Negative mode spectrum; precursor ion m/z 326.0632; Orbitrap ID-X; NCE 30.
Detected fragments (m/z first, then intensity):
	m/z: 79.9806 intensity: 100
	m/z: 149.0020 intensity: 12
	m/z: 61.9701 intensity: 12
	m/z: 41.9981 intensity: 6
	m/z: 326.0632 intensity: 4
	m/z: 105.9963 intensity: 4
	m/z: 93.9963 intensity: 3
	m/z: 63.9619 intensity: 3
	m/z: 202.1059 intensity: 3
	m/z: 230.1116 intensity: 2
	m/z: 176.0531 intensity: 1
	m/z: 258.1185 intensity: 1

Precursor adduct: [M-H]-. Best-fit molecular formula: C13H17N3O3S2. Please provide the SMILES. Cc1ccc(C)n1-c1sccc1C(=O)NCCS(N)(=O)=O.
